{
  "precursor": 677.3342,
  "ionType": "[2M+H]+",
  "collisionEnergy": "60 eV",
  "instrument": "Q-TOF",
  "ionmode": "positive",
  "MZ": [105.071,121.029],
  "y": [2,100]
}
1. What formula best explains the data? C20H22N2O3
2. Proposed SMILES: CC(Oc1ccc(C(=O)N2CCC(C(N)=O)C2)cc1)c1ccccc1
